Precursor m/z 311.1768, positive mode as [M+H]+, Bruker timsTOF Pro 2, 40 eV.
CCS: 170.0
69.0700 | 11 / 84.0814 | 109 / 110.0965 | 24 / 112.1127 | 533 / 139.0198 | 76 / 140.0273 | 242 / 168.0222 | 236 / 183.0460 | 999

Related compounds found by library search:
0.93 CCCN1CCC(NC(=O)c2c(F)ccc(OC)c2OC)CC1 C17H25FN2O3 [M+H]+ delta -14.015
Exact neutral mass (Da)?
310.1693
Chemical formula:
C16H23FN2O3
Which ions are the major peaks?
183.0460 C9H8FO3+; 140.0273 C7H5FO2+; 112.1127 C7H14N+
Structural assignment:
CCN1CCC(NC(=O)c2c(F)ccc(OC)c2OC)CC1
